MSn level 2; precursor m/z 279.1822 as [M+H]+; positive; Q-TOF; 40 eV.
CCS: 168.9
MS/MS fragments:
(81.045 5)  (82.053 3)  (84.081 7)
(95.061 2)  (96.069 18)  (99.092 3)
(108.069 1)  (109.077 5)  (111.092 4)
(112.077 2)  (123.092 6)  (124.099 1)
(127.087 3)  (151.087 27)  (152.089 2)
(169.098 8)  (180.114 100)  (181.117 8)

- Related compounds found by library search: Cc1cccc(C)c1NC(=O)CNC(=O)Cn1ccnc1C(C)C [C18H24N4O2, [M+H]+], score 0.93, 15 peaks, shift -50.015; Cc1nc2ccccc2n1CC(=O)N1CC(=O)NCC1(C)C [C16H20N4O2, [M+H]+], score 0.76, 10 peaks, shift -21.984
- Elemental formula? C14H22N4O2
- How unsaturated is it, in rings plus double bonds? 6
- Annotated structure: CCCc1nccn1CC(=O)NCC(=O)N1CCCC1
